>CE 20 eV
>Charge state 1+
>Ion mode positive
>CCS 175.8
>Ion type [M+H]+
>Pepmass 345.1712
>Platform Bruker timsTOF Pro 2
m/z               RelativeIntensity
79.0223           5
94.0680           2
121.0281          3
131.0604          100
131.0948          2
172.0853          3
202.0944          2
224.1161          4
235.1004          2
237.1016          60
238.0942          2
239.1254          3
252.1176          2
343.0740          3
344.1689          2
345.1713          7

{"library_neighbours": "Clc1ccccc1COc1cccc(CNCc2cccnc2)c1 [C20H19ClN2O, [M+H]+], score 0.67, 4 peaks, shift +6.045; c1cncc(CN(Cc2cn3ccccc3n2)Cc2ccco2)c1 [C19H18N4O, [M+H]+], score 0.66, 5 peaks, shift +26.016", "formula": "C21H20N4O", "groups": "secondary amine; benzene ring; pyridine; imidazole", "smiles": "c1cncc(CNCc2ccc(OCc3cn4ccccc4n3)cc2)c1"}
